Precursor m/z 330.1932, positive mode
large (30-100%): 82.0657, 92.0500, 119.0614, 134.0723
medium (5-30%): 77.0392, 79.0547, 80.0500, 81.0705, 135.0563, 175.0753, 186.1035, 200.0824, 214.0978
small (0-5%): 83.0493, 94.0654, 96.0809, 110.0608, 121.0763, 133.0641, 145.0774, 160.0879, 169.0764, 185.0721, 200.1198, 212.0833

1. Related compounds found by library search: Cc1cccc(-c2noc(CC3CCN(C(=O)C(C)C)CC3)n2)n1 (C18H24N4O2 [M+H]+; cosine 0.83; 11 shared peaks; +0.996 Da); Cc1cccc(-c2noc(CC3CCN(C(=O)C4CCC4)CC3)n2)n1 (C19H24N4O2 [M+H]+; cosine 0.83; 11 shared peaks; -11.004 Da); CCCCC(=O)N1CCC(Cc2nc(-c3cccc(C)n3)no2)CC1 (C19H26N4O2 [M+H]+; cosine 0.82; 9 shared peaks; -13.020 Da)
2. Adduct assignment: [M+H]+
3. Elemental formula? C17H23N5O2
4. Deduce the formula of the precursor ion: C17H24N5O2+
5. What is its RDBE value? 9
6. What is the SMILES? CCNC(=O)N1CCC(Cc2nc(-c3cccc(C)n3)no2)CC1
7. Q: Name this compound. N-ethyl-4-{[3-(6-methylpyridin-2-yl)-1,2,4-oxadiazol-5-yl]methyl}piperidine-1-carboxamide
8. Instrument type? Bruker timsTOF Pro 2
9. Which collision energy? 60 eV
10. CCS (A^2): 171.2
